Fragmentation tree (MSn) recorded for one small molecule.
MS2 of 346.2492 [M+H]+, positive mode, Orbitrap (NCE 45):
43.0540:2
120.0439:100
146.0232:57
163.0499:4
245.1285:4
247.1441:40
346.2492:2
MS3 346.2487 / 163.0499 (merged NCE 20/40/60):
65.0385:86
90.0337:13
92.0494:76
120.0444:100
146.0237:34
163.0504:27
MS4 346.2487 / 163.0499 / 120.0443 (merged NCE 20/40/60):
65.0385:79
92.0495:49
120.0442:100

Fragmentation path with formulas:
C20H32N3O2+, minus C12H25N gives C8H7N2O2+, minus CHNO gives C7H6NO+
1. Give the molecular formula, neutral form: C20H31N3O2
2. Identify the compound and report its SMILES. CCCN(CCC)C(=O)c1ccc(NC(=O)NC2CCCCC2)cc1
3. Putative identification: 4-{[(cyclohexylamino)carbonyl]amino}-N,N-dipropylbenzamide
